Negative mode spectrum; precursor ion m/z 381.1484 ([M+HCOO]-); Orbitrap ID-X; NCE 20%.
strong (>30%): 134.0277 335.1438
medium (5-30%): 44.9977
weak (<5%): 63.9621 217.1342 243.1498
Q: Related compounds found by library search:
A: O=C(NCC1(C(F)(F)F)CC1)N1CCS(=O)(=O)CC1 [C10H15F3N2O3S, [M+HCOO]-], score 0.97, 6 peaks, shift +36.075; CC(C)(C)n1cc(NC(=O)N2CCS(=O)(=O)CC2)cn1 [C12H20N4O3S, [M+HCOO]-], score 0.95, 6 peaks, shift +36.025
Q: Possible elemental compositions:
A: C15H26FO5P (0.0 ppm), C11H25N6O2PS (+1.4 ppm), C10H18F6N6 (+1.4 ppm), C17H24N2O3S (-1.7 ppm), C10H21FN8O2S (+2.9 ppm); 25 CHNOPSFCl formulas within 5 ppm
Q: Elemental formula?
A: C17H24N2O3S
Q: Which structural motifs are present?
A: sulfone; urea; benzene ring
Q: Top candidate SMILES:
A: C1CN(C(=O)NC(c2ccccc2)C2CCCC2)CCS1(=O)=O
